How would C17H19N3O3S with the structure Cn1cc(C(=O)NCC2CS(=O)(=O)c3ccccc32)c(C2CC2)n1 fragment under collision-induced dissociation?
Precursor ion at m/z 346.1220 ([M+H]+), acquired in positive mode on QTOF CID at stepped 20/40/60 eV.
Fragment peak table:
149.0718 100
346.1224 51
121.0771 42
94.0661 15
80.0505 11
123.0927 10
106.0537 4
108.0451 4
93.0459 3
115.0554 3
105.0458 3
116.0624 3
95.0614 3
93.0574 2
104.0507 2
135.0274 2
Collision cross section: 181.7
